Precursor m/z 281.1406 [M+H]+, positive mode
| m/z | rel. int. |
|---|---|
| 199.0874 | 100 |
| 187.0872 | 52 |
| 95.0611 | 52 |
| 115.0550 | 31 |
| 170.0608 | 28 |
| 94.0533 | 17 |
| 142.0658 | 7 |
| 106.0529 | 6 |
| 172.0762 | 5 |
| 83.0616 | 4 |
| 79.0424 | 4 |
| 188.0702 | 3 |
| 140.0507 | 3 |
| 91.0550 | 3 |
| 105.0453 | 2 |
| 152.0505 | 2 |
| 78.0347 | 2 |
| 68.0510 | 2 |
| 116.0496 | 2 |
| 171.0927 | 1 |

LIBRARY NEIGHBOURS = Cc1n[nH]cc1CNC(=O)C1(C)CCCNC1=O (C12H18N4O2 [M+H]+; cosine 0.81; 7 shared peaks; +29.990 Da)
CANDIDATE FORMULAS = C13H25FOS2 (+0.8 ppm), C16H16N4O (+3.3 ppm), C13H26ClO2P (-9.2 ppm); 21 CHNOPSFCl formulas within 10 ppm
FORMULA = C16H16N4O
FRAGMENTS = 199.0874 C12H11N2O+; 187.0872 C11H11N2O+; 172.0762 C11H10NO+; 170.0608 C11H8NO+; 142.0658 C10H8N+; 106.0529 C6H6N2+; 95.0611 C5H7N2+; 94.0533 C5H6N2+
SMILES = Cc1n[nH]cc1CNc1ccc(Oc2ccccc2)cn1
INSTRUMENT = Bruker timsTOF Pro 2
COLLISION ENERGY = 40 eV
CCS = 169.7
